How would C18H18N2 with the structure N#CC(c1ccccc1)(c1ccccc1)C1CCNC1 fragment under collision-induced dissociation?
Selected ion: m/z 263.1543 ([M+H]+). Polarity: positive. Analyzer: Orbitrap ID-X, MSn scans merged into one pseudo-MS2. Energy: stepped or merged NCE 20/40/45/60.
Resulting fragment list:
70.0647  9; 71.0725  25; 91.0540  5; 128.0618  2; 129.0696  2; 152.0619  3; 165.0697  4; 167.0854  7; 202.0776  2; 246.1276  2; 263.1541  100
